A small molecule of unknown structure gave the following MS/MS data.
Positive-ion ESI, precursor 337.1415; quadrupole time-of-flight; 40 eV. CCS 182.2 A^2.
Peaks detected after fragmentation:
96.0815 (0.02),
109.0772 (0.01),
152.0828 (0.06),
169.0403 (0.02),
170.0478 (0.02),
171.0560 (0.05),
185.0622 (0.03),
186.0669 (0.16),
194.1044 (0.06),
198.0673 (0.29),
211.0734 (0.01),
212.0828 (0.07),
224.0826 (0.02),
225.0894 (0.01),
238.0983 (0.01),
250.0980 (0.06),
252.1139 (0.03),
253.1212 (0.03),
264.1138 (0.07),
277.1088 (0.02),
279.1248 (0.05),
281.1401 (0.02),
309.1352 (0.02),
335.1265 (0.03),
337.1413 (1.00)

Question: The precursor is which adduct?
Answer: [M+H]+
Question: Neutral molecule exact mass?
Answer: 336.1335
Question: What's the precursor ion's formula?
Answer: C17H17N6O2+
Question: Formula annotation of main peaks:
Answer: 212.0828 C12H10N3O+, 198.0673 C11H8N3O+, 186.0669 C10H8N3O+
Question: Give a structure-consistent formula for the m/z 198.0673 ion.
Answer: C11H8N3O+
Question: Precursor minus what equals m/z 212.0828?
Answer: C5H7N3O
Question: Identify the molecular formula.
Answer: C17H16N6O2
Question: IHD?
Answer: 13
Question: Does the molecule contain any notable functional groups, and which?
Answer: benzene ring, piperidine, furan, pyrimidine
Question: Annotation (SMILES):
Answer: O=c1nc(C2CCN(c3ncnc4c3oc3ccccc34)CC2)[nH][nH]1
